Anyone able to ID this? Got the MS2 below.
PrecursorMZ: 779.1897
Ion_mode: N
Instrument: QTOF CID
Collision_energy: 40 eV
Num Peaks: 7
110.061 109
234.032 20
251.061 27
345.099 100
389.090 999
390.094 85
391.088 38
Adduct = [2M-H]-
Formula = C19H19ClN2O5
Name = 5-({[2-(3-chlorophenyl)-1-methyl-5-oxopyrrolidin-3-yl]formamido}methyl)-2-methylfuran-3-carboxylic acid
Smiles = Cc1oc(CNC(=O)C2CC(=O)N(C)C2c2cccc(Cl)c2)cc1C(=O)O
